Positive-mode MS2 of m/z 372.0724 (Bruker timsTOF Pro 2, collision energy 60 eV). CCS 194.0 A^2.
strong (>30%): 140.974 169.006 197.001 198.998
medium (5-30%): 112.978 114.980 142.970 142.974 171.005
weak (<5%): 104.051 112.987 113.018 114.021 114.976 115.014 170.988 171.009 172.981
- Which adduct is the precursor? [M+Na]+
- Which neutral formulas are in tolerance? C16H16ClN3O4 (+0.7 ppm), C11H25Cl2N3OS2 (+4.5 ppm), C10H18ClF2N3O6 (-5.8 ppm), C13H15F3N3O3P (+8.2 ppm); 99 CHNOPSFCl formulas within 10 ppm
- What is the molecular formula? C16H16ClN3O4
- Assign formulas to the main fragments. 197.001 C9H6ClO3+; 169.006 C8H6ClO2+; 140.974 C6H2ClO2+
- Groups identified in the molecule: amide; benzene ring; pyrrolidine; aryl chloride
- Structure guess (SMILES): Cc1nc(C2CCCN2C(=O)c2cc(Cl)c3c(c2)OCCO3)no1
